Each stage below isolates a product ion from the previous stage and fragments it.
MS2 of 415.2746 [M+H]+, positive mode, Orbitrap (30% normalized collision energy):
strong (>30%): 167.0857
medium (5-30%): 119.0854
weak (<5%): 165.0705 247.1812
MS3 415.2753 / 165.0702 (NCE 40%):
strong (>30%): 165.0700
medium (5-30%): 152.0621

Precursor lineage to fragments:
C28H35N2O+, minus C15H26N2O gives C13H9+
Molecular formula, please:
C28H34N2O
Superclass/class:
Benzenoids > Benzene and substituted derivatives > Diphenylmethanes
Give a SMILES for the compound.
c1ccc(CCCN2CCN(CCOC(c3ccccc3)c3ccccc3)CC2)cc1
